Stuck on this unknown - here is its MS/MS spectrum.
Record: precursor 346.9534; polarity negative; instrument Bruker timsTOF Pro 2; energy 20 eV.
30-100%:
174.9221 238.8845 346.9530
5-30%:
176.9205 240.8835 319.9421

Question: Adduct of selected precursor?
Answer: [M-H]-
Question: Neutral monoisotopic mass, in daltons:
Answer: 347.9602
Question: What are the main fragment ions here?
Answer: 319.9421 C10H11BrNO2S2-, 238.8845 C5H4BrO2S2-, 174.9221 C5H4BrS-
Question: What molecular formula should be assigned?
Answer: C11H13BrN2O2S2
Question: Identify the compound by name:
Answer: 5-bromo-N-(1-cyano-2,2-dimethylcyclopropyl)-4-methylthiophene-2-sulfonamide
Question: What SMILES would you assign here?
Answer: Cc1cc(S(=O)(=O)NC2(C#N)CC2(C)C)sc1Br
